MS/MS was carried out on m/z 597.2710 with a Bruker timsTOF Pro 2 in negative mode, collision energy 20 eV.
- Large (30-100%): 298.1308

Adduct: [2M-H]-
Neutral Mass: 299.1382
Formula: C15H17N5O2
